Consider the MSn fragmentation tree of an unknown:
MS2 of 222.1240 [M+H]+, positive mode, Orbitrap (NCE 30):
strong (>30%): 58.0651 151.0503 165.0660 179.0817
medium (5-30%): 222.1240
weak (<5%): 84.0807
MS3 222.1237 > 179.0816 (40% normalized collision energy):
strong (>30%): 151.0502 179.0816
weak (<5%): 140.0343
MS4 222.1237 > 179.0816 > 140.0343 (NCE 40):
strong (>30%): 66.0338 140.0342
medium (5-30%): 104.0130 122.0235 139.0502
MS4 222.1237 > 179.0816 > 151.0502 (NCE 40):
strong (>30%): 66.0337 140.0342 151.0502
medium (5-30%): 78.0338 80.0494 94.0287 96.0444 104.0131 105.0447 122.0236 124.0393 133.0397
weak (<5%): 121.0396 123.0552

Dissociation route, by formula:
C11H16N3O2+ -(C2H5N)-> C9H11N2O2+ -(C2H4)-> C7H7N2O2+
formula	C11H15N3O2
smiles	c1(C(=O)O)ccnc(N2CCCNCC2)c1
